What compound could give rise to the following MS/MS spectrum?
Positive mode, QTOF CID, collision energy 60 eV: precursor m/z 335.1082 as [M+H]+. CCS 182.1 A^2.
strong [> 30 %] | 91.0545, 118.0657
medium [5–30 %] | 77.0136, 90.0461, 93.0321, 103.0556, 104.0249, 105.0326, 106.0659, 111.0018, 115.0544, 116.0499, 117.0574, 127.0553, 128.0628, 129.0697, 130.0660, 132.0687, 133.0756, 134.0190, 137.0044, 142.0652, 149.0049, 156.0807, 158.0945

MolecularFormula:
C17H14N6S
Which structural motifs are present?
nitrile, benzene ring, pyrimidine
Putative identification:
6-{[5-(4-methylphenyl)-4-(prop-2-en-1-yl)-4H-1,2,4-triazol-3-yl]sulfanyl}pyrimidine-4-carbonitrile
Resolved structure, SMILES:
C=CCn1c(Sc2cc(C#N)ncn2)nnc1-c1ccc(C)cc1
